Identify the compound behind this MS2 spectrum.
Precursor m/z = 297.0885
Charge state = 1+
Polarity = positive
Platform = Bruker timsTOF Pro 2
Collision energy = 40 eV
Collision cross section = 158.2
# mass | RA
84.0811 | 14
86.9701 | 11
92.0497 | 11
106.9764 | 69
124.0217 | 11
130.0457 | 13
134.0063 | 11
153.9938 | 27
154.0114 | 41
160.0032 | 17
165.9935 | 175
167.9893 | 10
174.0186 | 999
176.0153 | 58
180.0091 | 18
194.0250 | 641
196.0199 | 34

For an [M+H]+ ion, the uncharged species has mass 297.0885 - 1.0073 = 296.0812 Da.
Elemental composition C11H15F3N2O2S (+2.0 ppm, RDBE 4), picked from 46 formulas within 10 ppm.
Diagnostic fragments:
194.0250 C7H7F3NS+, loss of C4H9NO2
174.0186 C7H6F2NS+, loss of C4H10FNO2
165.9935 C5H3F3NS+, loss of C6H13NO2
Structural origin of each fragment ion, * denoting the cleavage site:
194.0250 *C(CC)c1nc(C(F)(F)F)cs1
165.9935 *C(*)c1nc(C(F)(F)F)cs1
Conclusion: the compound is CCC(NC(=O)C(C)OC)c1nc(C(F)(F)F)cs1, formula C11H15F3N2O2S.
